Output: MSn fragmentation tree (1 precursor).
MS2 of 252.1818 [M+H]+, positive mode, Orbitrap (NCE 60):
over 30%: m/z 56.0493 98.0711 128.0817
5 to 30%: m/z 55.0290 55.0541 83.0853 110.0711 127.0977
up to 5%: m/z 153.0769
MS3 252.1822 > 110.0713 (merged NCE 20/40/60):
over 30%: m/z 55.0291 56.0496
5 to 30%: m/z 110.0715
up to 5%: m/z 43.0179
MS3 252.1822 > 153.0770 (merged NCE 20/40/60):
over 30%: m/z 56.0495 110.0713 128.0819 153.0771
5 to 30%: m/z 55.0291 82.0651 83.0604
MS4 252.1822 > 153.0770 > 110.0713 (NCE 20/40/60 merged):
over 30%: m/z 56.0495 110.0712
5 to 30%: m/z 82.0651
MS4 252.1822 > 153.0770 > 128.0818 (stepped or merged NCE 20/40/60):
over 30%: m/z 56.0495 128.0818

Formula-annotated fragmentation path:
C12H22N5O+ -(C7H14N2O)-> C5H8N3+
C12H22N5O+ -(C6H13N)-> C6H9N4O+ -(CHNO)-> C5H8N3+
1. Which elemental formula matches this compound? C12H21N5O
2. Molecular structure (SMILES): n1[nH]c(CNC(=O)NC2(C)CCCC2)nc1CC
